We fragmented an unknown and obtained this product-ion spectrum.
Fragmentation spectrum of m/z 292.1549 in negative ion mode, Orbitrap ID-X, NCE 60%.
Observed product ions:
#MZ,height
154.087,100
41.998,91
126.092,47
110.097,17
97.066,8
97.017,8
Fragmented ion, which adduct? [M-H]-. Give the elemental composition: C16H23NO4. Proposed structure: CCCCCC(=O)NC(Cc1ccc(O)cc1)C(=O)OC. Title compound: Defensamide.
